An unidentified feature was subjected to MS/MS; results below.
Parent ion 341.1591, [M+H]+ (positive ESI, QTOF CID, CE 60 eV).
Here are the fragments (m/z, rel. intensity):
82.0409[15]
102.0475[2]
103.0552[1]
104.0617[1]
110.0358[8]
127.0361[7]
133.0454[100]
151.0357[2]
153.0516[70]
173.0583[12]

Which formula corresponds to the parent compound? C16H19F3N4O
Output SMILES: CC(C)n1cnnc1CC(=O)NCCc1ccc(C(F)(F)F)cc1
